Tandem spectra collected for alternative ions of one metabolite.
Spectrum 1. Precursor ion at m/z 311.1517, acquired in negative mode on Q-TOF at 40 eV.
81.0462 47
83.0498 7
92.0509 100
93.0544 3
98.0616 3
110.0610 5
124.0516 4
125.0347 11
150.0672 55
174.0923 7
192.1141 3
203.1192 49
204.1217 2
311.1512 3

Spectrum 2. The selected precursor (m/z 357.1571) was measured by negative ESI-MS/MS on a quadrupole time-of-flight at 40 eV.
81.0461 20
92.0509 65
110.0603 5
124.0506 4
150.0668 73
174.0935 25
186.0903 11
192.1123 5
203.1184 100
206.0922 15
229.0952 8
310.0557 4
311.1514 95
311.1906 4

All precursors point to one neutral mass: 312.1590 from 311.1517 as [M-H]-; 312.1589 from 357.1571 as [M+HCOO]-.
1. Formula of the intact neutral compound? C17H20N4O2
2. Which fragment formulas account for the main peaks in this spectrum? from the [M-H]- precursor, 203.1192 C12H15N2O-, 174.0923 C11H12NO-, 150.0672 C7H8N3O-, 92.0509 C6H6N-, 81.0462 C4H5N2-
3. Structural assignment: Cn1cc(C(=O)N2CCCC(C(=O)Nc3ccccc3)C2)cn1
